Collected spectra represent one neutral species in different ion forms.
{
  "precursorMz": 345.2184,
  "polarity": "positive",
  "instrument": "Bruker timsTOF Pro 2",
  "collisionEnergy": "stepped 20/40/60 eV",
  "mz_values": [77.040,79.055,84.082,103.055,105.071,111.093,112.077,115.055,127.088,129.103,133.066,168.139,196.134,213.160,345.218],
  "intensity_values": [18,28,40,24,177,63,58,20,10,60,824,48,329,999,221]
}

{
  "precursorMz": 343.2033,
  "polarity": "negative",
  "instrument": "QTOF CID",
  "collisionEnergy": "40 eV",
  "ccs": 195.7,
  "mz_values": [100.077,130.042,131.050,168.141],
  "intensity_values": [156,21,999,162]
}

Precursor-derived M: 344.2111 from 345.2184 as [M+H]+; 344.2106 from 343.2033 as [M-H]-.
{"formula": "C20H28N2O3", "fragments": "from the [M-H]- precursor, 168.141 C10H18NO-; 131.050 C9H7O-; 100.077 C5H10NO-", "smiles": "CC(C)(C)C(=O)N1CCCC(C(=O)NC2CCc3c(O)cccc32)C1"}
